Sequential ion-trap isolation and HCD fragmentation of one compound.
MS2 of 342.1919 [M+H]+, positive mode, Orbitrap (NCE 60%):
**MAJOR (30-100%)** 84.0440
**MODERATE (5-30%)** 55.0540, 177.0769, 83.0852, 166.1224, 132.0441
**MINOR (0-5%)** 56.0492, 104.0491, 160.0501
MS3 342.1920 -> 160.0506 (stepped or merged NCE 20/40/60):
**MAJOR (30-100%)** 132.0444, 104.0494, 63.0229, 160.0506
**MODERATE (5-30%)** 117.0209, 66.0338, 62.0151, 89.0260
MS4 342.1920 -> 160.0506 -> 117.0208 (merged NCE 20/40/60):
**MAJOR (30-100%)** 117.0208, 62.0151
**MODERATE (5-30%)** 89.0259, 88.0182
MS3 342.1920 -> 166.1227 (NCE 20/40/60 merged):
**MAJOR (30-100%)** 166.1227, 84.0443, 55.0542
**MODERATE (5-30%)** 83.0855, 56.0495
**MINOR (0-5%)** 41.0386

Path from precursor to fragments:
C18H24N5O2+ -(C10H18N2O)-> C8H6N3O+ -(CH3N2)-> C7H3NO+
C18H24N5O2+ -(C8H8N4O)-> C10H16NO+
FORMULA	C18H23N5O2
SMILES	Cn1nnc2cc(C(=O)NC3CC(=O)N(C4CCCCC4)C3)ccc21
